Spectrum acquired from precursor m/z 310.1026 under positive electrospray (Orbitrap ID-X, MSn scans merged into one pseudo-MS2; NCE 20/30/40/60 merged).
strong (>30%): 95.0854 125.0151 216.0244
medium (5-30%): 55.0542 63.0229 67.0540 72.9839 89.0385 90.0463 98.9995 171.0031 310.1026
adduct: [M+H]+
formula: C16H20ClNOS
smiles: c1ccc(CSCC(=O)NC2CC3CCC2C3)c(Cl)c1
